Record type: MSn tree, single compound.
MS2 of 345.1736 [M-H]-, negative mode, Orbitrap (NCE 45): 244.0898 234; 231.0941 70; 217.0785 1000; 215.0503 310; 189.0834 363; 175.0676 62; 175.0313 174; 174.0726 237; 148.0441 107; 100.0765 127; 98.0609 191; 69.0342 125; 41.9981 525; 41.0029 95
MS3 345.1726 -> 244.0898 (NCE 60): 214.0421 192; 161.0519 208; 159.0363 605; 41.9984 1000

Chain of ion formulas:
C18H22FN4O2- -(C5H11NO)-> C13H11FN3O-
Formula	C18H23FN4O2
Smiles	CCCc1c(NC(=O)N2CCC(O)CC2)cnn1-c1cccc(F)c1
